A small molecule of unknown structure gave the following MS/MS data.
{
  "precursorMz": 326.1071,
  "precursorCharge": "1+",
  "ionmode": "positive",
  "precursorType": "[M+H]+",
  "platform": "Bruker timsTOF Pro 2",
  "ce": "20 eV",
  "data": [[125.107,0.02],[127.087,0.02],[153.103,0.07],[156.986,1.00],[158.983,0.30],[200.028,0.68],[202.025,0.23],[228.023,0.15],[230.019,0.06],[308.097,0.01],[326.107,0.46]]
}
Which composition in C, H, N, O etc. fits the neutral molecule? C15H17ClFN3O2. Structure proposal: CC(NC(=O)c1ccc(Cl)cc1F)c1nc(C(C)(C)C)no1. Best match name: N-[1-(3-tert-butyl-1,2,4-oxadiazol-5-yl)ethyl]-4-chloro-2-fluorobenzamide.
